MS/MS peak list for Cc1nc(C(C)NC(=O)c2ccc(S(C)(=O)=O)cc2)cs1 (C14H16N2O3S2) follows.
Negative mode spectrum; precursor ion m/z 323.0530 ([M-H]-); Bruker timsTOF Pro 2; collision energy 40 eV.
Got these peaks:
big peaks (above 30% of base peak): 139.993 [C6H4O2S-]; 155.017 [C7H7O2S-]
mid-size peaks (5-30%): 78.987 [CH3O2S-]; 133.040; 197.028 [C9H9O3S-]; 210.080; 289.066
small peaks (below 5%): 76.032 [C6H4-]; 109.040; 124.022 [C6H6NS-]; 182.085; 214.985; 227.082; 245.039; 261.070; 265.066; 275.048; 290.074
CCS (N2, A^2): 182.0
